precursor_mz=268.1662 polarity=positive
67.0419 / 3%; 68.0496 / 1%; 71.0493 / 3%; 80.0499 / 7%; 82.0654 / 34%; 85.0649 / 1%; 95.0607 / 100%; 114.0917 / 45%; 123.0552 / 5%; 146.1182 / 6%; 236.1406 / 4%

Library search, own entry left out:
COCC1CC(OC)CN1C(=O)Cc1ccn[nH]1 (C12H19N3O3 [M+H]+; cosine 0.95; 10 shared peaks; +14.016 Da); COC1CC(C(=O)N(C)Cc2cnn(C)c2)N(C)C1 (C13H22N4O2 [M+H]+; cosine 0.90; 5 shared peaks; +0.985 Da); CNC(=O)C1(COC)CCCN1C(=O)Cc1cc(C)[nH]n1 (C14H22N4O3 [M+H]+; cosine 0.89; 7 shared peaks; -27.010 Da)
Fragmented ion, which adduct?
[M+H]+
Formulas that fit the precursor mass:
C13H21N3O3 (+2.4 ppm), C12H26ClNO3 (-4.5 ppm), C8H22ClN7O (+5.6 ppm), C11H18FN7 (-6.9 ppm), C13H21F4N (-7.8 ppm); 10 CHNOPSFCl formulas within 10 ppm
State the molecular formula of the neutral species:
C13H21N3O3
Give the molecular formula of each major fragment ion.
114.0917 C6H12NO+, 95.0607 C5H7N2+, 82.0654 C5H8N+
Functional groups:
amide, methoxy, pyrrolidine, pyrazole
Structural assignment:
n1c(CC(=O)N2CC(OC)CC2COC)ccn1C
MS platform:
Bruker timsTOF Pro 2
Collision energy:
40 eV
CCS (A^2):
159.4
